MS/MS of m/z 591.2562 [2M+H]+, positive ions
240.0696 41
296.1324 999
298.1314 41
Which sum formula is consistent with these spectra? C15H21NO3S
Main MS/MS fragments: 296.1324 C15H22NO3S+, 240.0696 C11H14NO3S+
Name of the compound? 2-methyl-N-[4-(2-methylpropane-2-sulfonyl)phenyl]cyclopropane-1-carboxamide
Predicted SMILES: CC1CC1C(=O)Nc1ccc(S(=O)(=O)C(C)(C)C)cc1
Instrument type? Bruker timsTOF Pro 2
Energy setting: 20 eV
CCS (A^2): 241.2
